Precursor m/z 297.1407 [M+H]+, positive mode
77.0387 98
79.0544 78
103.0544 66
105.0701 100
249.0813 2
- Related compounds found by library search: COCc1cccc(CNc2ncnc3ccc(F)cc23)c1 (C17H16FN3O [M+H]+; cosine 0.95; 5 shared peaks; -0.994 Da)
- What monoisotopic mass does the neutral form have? 296.1325
- Formula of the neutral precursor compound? C18H17FN2O
- Assign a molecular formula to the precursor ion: C18H18FN2O+
- Can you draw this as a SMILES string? c1(COC)cccc(CNc2ccnc3c(F)cccc23)c1
- Instrument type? Bruker timsTOF Pro 2
- Which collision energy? 60 eV
- Collision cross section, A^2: 172.6
